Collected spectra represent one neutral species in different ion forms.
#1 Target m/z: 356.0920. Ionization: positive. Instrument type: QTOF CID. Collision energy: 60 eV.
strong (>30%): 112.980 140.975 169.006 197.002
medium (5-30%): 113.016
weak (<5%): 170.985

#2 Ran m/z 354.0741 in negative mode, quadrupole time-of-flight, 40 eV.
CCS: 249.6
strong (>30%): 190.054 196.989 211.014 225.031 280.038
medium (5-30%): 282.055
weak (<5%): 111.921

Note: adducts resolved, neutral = 355.0847 from 356.0920 as [M+H]+; 355.0814 from 354.0741 as [M-H]-.
Q: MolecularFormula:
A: C16H18ClNO6
Q: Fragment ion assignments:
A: from the [M+H]+ precursor, 197.002 C9H6ClO3+, 169.006 C8H6ClO2+, 140.975 C6H2ClO2+, 113.016 C6H6Cl+, 112.980 C5H2ClO+
Q: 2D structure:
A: O=C(O)CN(C(=O)c1cc(Cl)c2c(c1)OCCO2)C1CCOCC1
